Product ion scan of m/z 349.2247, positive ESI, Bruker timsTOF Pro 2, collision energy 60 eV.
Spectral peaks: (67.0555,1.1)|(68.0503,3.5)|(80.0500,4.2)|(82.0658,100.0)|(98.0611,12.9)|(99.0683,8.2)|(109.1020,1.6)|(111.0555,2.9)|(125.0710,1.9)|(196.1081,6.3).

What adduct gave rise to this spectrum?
[M+H]+
Q: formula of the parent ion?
C18H29N4O3+
Propose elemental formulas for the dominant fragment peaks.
196.1081 C9H14N3O2+; 98.0611 C5H8NO+; 82.0658 C5H8N+
Neutral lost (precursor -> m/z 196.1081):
C9H15NO
What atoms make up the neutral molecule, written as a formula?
C18H28N4O3
Structural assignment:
Cn1cc(OC2CN(CC(=O)NCCC3=CCCCC3)CC2O)cn1
